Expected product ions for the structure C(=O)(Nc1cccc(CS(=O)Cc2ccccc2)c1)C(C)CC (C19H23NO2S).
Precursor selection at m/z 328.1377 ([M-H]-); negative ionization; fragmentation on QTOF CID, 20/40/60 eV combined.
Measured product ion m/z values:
105.059 62 C7H7N-
132.046 170 C8H6NO-
189.116 999 C12H15NO-
237.083 704 C12H15NO2S-
328.137 25 C19H22NO2S-
Collision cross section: 181.6
